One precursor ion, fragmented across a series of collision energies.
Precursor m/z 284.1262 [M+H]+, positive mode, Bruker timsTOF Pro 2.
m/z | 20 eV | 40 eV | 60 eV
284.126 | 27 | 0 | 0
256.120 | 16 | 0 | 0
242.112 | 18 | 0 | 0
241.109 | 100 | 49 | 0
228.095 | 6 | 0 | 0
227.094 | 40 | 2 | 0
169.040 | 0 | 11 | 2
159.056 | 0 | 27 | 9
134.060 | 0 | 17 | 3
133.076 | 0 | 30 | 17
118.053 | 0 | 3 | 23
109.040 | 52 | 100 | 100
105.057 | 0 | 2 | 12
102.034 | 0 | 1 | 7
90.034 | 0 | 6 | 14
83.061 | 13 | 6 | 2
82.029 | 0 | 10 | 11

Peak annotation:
169.040 C10H5N2O+, 109.040 C5H5N2O+, 90.034 C6H4N+, 83.061 C4H7N2+
Formula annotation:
C13H13N7O
Write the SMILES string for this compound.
Cn1cc(C(=O)Nc2cccc(-c3nnnn3C)c2)cn1
